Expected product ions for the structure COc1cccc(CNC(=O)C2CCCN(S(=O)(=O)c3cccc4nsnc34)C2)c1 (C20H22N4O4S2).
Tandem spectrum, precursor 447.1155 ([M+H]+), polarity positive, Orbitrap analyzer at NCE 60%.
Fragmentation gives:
67.054;43
91.054;205
110.060;59
121.065;999
135.001;244
153.012;97
182.968;46
216.974;108
